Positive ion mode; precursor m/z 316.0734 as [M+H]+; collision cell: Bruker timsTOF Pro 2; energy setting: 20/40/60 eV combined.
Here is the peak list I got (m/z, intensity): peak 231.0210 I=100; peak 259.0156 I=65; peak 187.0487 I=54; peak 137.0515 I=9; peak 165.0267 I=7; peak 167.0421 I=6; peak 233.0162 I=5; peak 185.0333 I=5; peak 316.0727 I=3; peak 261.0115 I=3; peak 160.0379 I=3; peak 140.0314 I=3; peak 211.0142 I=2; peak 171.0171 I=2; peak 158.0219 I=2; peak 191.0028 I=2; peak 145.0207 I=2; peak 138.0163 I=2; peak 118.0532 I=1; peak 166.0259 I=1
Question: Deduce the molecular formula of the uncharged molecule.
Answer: C13H12F3N3OS
Question: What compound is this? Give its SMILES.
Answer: Cc1cc(C(F)(F)F)c(C#N)c(SCC(=O)NC2CC2)n1
